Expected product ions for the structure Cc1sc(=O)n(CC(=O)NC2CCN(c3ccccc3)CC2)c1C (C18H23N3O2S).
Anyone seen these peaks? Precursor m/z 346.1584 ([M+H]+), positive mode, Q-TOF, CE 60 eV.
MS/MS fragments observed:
# intense (> 30 %)
106.0657 [C7H8N+], 114.0378 [C5H8NS+]
# moderate (5–30 %)
77.0390 [C6H5+], 87.0266, 104.0502 [C7H6N+], 132.0814 [C9H10N+], 142.0329 [C6H8NOS+], 160.1130 [C11H14N+]
Ion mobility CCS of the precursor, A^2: 181.3
